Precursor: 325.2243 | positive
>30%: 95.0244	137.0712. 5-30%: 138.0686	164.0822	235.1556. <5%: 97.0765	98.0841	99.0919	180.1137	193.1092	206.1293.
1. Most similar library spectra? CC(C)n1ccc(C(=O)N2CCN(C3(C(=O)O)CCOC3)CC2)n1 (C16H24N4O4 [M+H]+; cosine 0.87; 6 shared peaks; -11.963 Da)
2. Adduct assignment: [M+H]+
3. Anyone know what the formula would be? C16H28N4O3
4. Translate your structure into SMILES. COCC(COC)N1CCN(C(=O)c2ccnn2C(C)C)CC1
5. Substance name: 1-(1,3-dimethoxypropan-2-yl)-4-[1-(propan-2-yl)-1H-pyrazole-5-carbonyl]piperazine
6. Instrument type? Bruker timsTOF Pro 2
7. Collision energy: 40 eV
8. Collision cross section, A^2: 181.6
